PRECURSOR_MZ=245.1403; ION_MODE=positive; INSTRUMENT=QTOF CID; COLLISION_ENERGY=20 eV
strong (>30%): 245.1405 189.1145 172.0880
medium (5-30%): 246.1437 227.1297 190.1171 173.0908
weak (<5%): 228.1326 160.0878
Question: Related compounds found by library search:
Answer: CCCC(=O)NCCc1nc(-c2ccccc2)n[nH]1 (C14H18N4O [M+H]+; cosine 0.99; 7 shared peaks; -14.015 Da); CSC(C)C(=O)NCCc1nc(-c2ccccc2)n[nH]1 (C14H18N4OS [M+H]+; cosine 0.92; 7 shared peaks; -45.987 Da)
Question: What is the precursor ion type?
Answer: [M+H]+
Question: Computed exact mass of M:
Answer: 244.1324
Question: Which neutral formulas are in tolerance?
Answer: C13H16N4O (+2.5 ppm), C12H21ClN2O (-5.0 ppm), C7H18F2N4O3 (-6.9 ppm), C12H20O5 (+8.0 ppm); 9 CHNOPSFCl formulas within 10 ppm
Question: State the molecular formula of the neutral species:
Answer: C13H16N4O
Question: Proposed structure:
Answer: c1cccc(-c2n[nH]c(CCNC(=O)CC)n2)c1
